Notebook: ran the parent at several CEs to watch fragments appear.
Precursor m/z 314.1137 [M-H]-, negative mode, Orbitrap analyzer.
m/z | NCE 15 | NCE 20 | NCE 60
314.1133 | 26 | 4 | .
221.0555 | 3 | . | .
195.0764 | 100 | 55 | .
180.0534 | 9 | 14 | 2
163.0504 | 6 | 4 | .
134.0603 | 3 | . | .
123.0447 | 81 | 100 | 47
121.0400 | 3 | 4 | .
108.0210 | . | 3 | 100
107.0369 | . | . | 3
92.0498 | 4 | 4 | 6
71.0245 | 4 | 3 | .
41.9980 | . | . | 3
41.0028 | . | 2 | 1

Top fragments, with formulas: 195.0764 C9H11N2O3-; 180.0534 C8H8N2O3-; 123.0447 C7H7O2-
Neutral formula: C16H17N3O4
Top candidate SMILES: COc1ccccc1OCC(=O)NNC(=O)Nc1ccccc1
